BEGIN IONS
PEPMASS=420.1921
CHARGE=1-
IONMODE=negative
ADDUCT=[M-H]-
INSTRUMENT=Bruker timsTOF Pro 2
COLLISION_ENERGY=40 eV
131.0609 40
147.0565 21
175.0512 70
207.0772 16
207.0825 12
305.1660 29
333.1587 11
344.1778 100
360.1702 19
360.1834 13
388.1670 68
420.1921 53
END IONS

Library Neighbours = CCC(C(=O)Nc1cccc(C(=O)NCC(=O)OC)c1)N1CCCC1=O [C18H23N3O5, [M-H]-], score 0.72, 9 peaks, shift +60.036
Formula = C24H27N3O4
Fragments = 388.1670 C23H22N3O3-; 344.1778 C22H22N3O-; 175.0512 C9H7N2O2-
Rdbe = 13
Smiles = COC(=O)CNC(=O)c1cccc(NC(=O)C2C3CC2CN(Cc2ccccc2)C3)c1
